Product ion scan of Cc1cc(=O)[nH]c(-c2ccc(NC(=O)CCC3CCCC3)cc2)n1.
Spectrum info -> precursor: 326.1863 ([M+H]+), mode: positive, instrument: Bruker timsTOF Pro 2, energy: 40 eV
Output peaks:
79.054(5) (C6H7+)
84.045(60) (C4H6NO+)
119.061(69)
120.045(6) (C7H6NO+)
202.098(100) (C11H12N3O+)
203.082(12)
243.150(16)
326.187(35) (C19H24N3O2+)
Collision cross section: 193.9
